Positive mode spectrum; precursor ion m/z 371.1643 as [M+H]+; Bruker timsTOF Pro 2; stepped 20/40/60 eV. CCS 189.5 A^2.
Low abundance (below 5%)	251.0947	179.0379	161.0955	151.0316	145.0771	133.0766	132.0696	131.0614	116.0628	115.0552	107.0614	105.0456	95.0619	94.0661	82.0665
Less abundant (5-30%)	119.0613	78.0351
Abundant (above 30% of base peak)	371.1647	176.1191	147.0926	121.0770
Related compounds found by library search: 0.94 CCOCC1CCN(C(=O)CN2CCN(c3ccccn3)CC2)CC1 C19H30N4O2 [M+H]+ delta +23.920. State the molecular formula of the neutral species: C20H23ClN4O. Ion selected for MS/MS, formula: C20H24ClN4O+. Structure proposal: O=C(CN1CCN(c2ccccn2)CC1)NC1(c2ccccc2Cl)CC1.
